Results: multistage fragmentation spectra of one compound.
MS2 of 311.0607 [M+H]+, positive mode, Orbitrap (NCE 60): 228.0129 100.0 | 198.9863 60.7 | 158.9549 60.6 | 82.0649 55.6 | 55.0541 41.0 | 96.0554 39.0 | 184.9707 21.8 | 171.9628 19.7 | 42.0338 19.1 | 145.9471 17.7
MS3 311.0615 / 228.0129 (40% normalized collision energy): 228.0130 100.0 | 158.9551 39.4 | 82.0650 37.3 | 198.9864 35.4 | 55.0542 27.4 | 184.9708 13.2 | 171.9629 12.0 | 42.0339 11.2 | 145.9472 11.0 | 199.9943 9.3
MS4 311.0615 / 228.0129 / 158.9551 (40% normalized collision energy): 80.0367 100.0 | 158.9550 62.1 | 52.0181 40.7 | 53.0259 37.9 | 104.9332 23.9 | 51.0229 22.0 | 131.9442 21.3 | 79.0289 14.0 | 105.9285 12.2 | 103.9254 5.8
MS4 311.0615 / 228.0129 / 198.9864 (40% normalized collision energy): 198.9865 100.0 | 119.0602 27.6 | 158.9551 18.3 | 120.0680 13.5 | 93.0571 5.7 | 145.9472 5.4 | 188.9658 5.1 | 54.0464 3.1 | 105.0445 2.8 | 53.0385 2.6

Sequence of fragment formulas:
C11H16BrN6+, minus C3H5N3 gives C8H11BrN3+, minus C4H7N gives C4H4BrN2+
C11H16BrN6+, minus C3H5N3 gives C8H11BrN3+, minus CH3N gives C7H8BrN2+
Formula	C11H15BrN6
Name	5-({3-[(4-bromo-1H-pyrazol-1-yl)methyl]azetidin-1-yl}methyl)-1-methyl-1H-1,2,4-triazole
Smiles	Cn1ncnc1CN1CC(Cn2cc(Br)cn2)C1
